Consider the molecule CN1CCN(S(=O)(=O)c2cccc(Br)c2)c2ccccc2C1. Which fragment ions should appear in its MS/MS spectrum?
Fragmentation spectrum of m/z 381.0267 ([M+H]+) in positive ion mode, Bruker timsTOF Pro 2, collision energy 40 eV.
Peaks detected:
# > 30 %
117.0578 [C8H7N+],118.0654 [C8H8N+],130.0660 [C9H8N+],147.0922 [C9H11N2+]
# 5–30 %
120.0814 [C8H10N+],132.0815 [C9H10N+],146.0959 [C10H12N+],161.1078 [C10H13N2+]
